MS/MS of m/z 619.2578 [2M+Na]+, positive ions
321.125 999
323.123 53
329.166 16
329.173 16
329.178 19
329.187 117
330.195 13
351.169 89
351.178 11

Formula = C14H22N2O3S
Instrument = Bruker timsTOF Pro 2
Collision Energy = stepped 20/40/60 eV
Ccs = 255.8
